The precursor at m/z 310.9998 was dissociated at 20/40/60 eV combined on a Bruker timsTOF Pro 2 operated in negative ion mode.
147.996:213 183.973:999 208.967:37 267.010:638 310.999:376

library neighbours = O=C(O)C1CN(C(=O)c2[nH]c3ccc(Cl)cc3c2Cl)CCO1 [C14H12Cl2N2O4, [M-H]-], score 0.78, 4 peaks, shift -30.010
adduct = [M-H]-
neutral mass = 312.0068
formula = C13H10Cl2N2O3
rdbe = 9
groups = carboxylic acid; amide; benzene ring; indole; aryl chloride
smiles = C(=O)(NC1(C(=O)O)CC1)c1[nH]c2ccc(Cl)cc2c1Cl
